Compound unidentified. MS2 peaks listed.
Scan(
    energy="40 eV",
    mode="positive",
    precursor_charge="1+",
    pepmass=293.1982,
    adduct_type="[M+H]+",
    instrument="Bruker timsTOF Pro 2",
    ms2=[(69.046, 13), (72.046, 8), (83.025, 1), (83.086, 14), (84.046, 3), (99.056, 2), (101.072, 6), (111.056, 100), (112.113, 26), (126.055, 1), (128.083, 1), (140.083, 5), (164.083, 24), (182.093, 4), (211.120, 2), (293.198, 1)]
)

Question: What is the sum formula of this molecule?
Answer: C15H24N4O2
Question: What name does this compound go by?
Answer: 1-cyclohexyl-N-[2-(3-methyl-1,2,4-oxadiazol-5-yl)ethyl]azetidine-3-carboxamide
Question: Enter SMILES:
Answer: Cc1noc(CCNC(=O)C2CN(C3CCCCC3)C2)n1
